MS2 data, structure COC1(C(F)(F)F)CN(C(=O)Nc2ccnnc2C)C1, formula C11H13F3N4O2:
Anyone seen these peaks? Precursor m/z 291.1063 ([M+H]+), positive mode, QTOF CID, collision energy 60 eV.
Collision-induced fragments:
(81.046 | 18)
(108.056 | 16) = C5H6N3+
(111.056 | 6)
(136.051 | 100)
CCS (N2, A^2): 163.4
